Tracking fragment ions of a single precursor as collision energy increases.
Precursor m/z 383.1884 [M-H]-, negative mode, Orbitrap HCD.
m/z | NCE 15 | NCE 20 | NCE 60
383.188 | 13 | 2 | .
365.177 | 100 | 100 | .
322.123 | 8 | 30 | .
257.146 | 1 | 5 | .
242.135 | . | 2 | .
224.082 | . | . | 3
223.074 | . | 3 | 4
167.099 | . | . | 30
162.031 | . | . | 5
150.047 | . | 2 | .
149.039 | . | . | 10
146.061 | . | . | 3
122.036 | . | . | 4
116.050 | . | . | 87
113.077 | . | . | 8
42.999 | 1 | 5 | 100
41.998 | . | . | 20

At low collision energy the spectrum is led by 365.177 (C19H22BN4O3-); at high energy, 42.999 (BO2-) takes over.
Q: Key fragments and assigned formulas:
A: 365.177 C19H22BN4O3-; 167.099 C7H12BN2O2-; 116.050 C8H6N-; 42.999 BO2-; 41.998 CNO-
Q: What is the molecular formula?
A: C19H25BN4O4
Q: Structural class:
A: Amino acids, peptides, and analogues
Q: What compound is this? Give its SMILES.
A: CC(C)CC(NC(=O)C(Cc1ccccc1)NC(=O)c1cnccn1)B(O)O
Q: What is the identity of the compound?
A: Bortezomib
